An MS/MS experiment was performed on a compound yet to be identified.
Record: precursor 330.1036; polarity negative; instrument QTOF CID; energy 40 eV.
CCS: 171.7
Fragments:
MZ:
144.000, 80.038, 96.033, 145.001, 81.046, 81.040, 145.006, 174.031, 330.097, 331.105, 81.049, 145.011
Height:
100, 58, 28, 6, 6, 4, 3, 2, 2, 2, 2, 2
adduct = [M-H]-
neutral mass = 331.1103
precursor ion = C15H16N5O2S-
fragments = 81.046 C4H5N2-, 80.038 C4H4N2-
formula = C15H17N5O2S
rdbe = 10
groups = sulfonamide; benzene ring; pyrazole
smiles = Cc1[nH]ncc1S(=O)(=O)N(C)Cc1cnn(-c2ccccc2)c1
